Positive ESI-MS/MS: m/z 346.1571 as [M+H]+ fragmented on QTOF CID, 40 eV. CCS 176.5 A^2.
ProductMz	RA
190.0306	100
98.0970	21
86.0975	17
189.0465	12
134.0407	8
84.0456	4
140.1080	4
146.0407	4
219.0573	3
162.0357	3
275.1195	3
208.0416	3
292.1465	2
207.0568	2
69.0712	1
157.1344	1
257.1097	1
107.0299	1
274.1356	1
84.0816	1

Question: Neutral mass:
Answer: 345.1489
Question: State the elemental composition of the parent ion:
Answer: C18H21FN3O3+
Question: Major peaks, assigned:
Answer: 190.0306 C10H5FNO2+; 140.1080 C8H14NO+; 134.0407 C8H5FN+
Question: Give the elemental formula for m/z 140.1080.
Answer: C8H14NO+
Question: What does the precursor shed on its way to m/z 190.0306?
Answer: C8H16N2O
Question: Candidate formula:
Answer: C18H20FN3O3
Question: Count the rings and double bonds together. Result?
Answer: 10
Question: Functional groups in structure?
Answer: amide, lactam, phenol, benzene ring, pyridine, aryl fluoride
Question: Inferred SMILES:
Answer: O=C1CCN(C(=O)c2cc3cc(F)ccc3nc2O)CCCCCN1
